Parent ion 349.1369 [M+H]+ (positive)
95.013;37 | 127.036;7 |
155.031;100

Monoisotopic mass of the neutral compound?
348.1285
Assigned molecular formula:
C18H18F2N2O3
What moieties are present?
amide, benzene ring, furan, aryl fluoride
What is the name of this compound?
1-(2,4-difluoro-5-methylbenzoyl)-4-(furan-3-carbonyl)-1,4-diazepane
Connectivity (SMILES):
Cc1cc(C(=O)N2CCCN(C(=O)c3ccoc3)CC2)c(F)cc1F
MS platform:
Bruker timsTOF Pro 2
Which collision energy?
40 eV
Collision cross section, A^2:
173.6
